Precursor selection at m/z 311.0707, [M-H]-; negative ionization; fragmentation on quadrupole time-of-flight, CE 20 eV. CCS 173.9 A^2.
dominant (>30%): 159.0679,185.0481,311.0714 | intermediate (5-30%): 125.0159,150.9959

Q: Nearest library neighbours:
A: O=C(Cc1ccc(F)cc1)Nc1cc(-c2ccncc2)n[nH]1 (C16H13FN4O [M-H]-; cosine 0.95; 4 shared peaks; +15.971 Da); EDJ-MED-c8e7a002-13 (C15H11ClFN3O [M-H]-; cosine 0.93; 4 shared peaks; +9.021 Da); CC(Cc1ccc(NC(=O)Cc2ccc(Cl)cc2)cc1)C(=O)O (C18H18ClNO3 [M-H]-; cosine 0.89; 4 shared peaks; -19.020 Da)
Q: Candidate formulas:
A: C16H13ClN4O (+0.6 ppm), C12H14FN4O3P (-2.5 ppm), C8H17ClN6O3S (+2.7 ppm); 71 CHNOPSFCl formulas within 10 ppm
Q: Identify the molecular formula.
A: C16H13ClN4O
Q: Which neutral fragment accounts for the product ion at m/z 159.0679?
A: C8H5ClO
Q: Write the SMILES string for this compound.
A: C(=O)(Cc1cccc(Cl)c1)Nc1cccc(-c2nnc[nH]2)c1
